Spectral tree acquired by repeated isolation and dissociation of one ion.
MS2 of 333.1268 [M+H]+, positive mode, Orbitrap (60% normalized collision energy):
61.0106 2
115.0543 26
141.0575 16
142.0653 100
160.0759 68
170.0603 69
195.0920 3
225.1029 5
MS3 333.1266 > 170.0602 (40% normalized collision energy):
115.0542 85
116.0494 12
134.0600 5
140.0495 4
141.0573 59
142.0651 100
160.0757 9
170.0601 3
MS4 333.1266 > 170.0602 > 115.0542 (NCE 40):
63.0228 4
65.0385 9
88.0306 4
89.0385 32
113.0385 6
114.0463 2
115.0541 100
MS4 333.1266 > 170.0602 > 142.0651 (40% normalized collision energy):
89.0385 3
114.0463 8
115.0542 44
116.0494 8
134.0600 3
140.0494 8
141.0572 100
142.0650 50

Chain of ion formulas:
C17H21N2O3S+ -(C6H13NO2S)-> C11H8NO+ -(C2HNO)-> C9H7+
C17H21N2O3S+ -(C6H13NO2S)-> C11H8NO+ -(CO)-> C10H8N+
1. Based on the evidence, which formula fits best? C17H20N2O3S
2. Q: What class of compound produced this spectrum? Amino acids, peptides, and analogues
3. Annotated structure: COC(=O)C(CCSC)NC(=O)c1cccc(-n2cccc2)c1
